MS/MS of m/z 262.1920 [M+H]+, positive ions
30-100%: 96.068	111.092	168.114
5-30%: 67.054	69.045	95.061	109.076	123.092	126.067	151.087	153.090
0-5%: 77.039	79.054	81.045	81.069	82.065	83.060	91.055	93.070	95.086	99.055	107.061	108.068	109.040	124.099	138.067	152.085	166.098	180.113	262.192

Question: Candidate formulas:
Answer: C12H24FN3O2 (-2.0 ppm), C15H23N3O (+2.3 ppm), C13H28NO2P (-4.0 ppm), C8H20FN9 (+8.2 ppm); 5 CHNOPSFCl formulas within 10 ppm
Question: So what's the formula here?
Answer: C15H23N3O
Question: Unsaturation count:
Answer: 6
Question: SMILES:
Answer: C(NC(=O)Cn1ccnc1C(C)C)(C1CC1)C1CC1
Question: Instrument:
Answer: Bruker timsTOF Pro 2
Question: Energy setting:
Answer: 40 eV
Question: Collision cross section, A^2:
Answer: 167.1
